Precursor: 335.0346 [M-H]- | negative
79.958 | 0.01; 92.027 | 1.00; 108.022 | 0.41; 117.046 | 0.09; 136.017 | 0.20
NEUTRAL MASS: 336.0416
FORMULA: C14H12N2O6S
FRAGMENTS: 117.046 C7H5N2-, 108.022 C6H4O2-, 92.027 C6H4O-
SMILES: NC(=O)c1ccccc1NS(=O)(=O)c1ccc(O)c(C(=O)O)c1
INSTRUMENT: Bruker timsTOF Pro 2
COLLISION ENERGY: 60 eV
CCS: 162.7
